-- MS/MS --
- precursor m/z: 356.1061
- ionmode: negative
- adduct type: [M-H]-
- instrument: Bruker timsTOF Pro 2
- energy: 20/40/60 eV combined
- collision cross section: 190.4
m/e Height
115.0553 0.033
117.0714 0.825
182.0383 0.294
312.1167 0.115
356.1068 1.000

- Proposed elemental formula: C20H20ClNO3
- Enter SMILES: Cc1cc(Cl)c(C(=O)N2CC(C(=O)O)C(c3ccccc3)C2)cc1C
